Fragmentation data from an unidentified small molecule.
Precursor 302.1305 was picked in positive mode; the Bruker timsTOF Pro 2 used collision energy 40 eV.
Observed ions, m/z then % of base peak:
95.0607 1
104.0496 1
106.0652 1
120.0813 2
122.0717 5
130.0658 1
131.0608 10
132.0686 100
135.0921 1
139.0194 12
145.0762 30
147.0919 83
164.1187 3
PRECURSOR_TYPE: [M+H]+. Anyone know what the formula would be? C16H16FN3O2. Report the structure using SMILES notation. Cc1ccnc(C(NC(=O)c2c(O)cccc2F)C2CC2)n1.
